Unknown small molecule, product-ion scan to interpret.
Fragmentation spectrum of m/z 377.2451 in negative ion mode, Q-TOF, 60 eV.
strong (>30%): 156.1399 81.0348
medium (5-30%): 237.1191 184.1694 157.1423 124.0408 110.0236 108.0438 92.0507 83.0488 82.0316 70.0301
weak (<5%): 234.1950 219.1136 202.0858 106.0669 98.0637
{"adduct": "[M-H]-", "precursor_ion": "C21H33N2O4-", "fragments": "156.1399 C9H18NO-; 110.0236 C5H4NO2-; 82.0316 C4H4NO-; 81.0348 C5H5O-; 70.0301 C3H4NO-", "formula": "C21H34N2O4", "rdbe": "6", "smiles": "CCC(CC(=O)N1CCC(O)(CNC(=O)c2occc2C)CC1)C(C)(C)C"}
